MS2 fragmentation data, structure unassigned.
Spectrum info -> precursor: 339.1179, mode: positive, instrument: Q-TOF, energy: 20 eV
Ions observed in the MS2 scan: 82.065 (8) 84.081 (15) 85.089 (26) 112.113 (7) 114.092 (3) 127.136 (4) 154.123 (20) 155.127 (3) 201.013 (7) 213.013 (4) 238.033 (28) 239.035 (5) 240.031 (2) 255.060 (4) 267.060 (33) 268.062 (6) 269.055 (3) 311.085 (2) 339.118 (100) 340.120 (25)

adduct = [M+H]+
precursor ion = C16H20FN2O3S+
fragments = 267.060 C12H12FN2O2S+; 238.033 C11H9FNO2S+; 201.013 C7H6FN2O2S+; 154.123 C9H16NO+; 112.113 C7H14N+; 85.089 C5H11N+; 84.081 C5H10N+; 82.065 C5H8N+
formula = C16H19FN2O3S
rdbe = 8
groups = nitrile, sulfonamide, benzene ring, piperidine, aryl fluoride
smiles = N#Cc1cc(F)ccc1S(=O)(=O)N1CCC(OC2CCC2)CC1
